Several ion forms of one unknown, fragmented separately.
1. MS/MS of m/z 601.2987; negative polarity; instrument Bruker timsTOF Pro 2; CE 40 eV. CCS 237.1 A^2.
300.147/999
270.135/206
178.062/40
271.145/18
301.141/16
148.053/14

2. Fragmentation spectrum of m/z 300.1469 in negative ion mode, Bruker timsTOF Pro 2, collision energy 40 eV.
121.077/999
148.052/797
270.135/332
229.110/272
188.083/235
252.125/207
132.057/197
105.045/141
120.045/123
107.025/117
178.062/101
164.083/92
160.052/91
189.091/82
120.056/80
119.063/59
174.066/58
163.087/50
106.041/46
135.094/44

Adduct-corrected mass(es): 301.1530 from 601.2987 as [2M-H]-, 301.1542 from 300.1469 as [M-H]-.
1. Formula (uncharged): C15H19N5O2
2. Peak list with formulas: from the [2M-H]- precursor, 300.147 C15H18N5O2-, 270.135 C14H16N5O-, 178.062 C8H8N3O2-
3. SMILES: CCc1nnc(C)cc1C(=O)NC1CCOC1c1ccn[nH]1
